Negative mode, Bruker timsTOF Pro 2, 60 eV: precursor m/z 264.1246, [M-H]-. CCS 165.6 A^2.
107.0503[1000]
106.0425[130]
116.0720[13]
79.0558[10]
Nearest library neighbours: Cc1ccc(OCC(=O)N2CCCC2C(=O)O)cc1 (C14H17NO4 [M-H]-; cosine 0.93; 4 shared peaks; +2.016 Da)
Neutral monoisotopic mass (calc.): 265.1314
Based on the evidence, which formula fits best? C14H19NO4
Precursor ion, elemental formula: C14H18NO4-
Annotated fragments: 107.0503 C7H7O-, 106.0425 C7H6O-
Lost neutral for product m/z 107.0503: C7H11NO3
Assigned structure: Cc1ccccc1OCC(=O)NC(C(=O)O)C(C)C
